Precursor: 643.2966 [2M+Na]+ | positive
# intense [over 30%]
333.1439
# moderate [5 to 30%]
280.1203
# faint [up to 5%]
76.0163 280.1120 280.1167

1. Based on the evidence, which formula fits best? C16H18N6O
2. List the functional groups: amide, nitrile, pyridine, pyrazole
3. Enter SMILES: Cc1cc(NC(=O)c2ccc(NC3CC3)nc2)n(CCC#N)n1
4. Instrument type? Bruker timsTOF Pro 2
5. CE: 20/40/60 eV combined
6. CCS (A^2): 261.6
